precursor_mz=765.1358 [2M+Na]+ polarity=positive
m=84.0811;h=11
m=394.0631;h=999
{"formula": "C15H12F3N3O5", "groups": "carboxylic acid; amide; benzene ring; morpholine; trifluoromethyl", "smiles": "O=C(O)C1CN(C(=O)c2ccc(-c3noc(C(F)(F)F)n3)cc2)CCO1", "instrument": "Bruker timsTOF Pro 2", "collision_energy": "stepped 20/40/60 eV", "ccs": "259.0"}
